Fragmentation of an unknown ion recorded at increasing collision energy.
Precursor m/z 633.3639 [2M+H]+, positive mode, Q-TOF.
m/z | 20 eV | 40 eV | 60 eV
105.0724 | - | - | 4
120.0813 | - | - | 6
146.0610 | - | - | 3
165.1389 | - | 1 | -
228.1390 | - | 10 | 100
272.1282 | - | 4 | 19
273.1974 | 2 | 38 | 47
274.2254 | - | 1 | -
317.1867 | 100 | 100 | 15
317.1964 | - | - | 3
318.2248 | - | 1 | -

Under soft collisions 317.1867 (C18H25N2O3+) leads; under hard collisions 228.1390 (C15H18NO+) leads.
Question: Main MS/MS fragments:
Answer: 317.1867 C18H25N2O3+; 273.1974 C17H25N2O+; 272.1282 C16H18NO3+; 228.1390 C15H18NO+
Question: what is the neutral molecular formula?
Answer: C18H24N2O3
Question: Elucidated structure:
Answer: CN(C)CCc1ccc(NC(=O)C2(C(=O)O)CC=CCC2)cc1
